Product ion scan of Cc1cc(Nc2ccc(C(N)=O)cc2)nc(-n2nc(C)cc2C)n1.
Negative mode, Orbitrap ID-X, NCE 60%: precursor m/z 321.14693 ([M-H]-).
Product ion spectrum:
#Product m/z|height
41.99805|42
65.01396|8
92.05000|15
95.06091|36
120.05614|100
182.07168|8
250.13415|9
275.12957|14
277.10870|18
278.14044|29
303.13561|38
321.14614|29
